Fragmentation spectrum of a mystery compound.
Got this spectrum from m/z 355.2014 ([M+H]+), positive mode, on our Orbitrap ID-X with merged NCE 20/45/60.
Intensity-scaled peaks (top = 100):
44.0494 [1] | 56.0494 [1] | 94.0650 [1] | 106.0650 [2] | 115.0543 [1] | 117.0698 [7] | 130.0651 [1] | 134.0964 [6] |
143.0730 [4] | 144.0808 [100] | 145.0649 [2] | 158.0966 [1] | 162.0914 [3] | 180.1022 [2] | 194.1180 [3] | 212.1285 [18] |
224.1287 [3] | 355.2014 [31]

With [M+H]+ as the ion type, we get M = 355.2014 - 1.0073 = 354.1941.
Tolerance 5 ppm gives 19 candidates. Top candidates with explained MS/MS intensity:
C21H26N2O3 -0.6 ppm, 100%
C14H26N8OS -2.6 ppm, 100%
C18H27FN2O4 -3.8 ppm, 100%
Tied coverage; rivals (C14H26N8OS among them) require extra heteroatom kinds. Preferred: C21H26N2O3, -0.6 ppm, RDBE 10.
Fragment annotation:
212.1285 C11H18NO3+, loss of C10H9N
144.0808 C10H10N+, loss of C11H17NO3
143.0730 C10H9N+, loss of C11H18NO3
134.0964 C9H12N+, loss of C12H15NO3
117.0698 C9H9+, loss of C12H18N2O3
For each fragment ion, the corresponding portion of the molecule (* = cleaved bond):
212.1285 *C1CC2C(CCC(O)C2C(=O)OC)CN1*
144.0808 *CCc1c(*)[nH]c2ccccc12
143.0730 *CCc1c(*)[nH]c2ccccc12
What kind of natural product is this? Alkaloids / Tryptophan alkaloids / Yohimbine-like alkaloids
Organism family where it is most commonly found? Apocynaceae
Conclusion: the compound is COC(=O)C1C(O)CCC2CN3CCc4c([nH]c5ccccc45)C3CC21, formula C21H26N2O3.
